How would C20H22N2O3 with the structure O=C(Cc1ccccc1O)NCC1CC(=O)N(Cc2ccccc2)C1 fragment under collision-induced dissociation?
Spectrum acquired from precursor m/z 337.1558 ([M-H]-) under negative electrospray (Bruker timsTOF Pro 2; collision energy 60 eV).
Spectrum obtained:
106.041 135 C7H6O-
107.050 999 C7H7O-
133.029 172 C8H5O2-
CCS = 199.3
